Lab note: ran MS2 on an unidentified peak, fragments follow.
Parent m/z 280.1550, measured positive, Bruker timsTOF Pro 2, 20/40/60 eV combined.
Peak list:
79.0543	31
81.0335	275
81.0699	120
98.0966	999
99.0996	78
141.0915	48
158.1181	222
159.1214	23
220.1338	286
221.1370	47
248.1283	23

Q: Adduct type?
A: [M+H]+
Q: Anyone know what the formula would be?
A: C15H21NO4
Q: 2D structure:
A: COC(=O)C1(NC(=O)CCc2ccco2)CCCCC1
